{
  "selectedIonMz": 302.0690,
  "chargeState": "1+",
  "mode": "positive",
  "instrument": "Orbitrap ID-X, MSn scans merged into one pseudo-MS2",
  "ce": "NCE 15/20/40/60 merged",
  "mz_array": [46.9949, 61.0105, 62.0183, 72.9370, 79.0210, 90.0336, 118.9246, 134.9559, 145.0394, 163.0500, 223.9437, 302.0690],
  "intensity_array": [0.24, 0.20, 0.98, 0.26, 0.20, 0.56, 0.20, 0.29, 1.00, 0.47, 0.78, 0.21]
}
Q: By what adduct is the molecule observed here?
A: [M+H]+
Q: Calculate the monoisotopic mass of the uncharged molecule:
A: 301.0618
Q: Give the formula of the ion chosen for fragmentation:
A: C15H13ClN3O2+
Q: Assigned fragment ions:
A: 145.0394 C8H5N2O+, 90.0336 C6H4N+
Q: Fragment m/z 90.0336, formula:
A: C6H4N+
Q: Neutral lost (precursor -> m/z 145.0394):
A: C7H8ClNO
Q: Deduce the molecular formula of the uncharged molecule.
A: C15H12ClN3O2
Q: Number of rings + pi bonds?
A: 11
Q: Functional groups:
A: amide; methoxy; benzene ring; pyrazole; aryl chloride
Q: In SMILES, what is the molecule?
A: COc1ccc(Cl)cc1NC(=O)c1n[nH]c2ccccc12
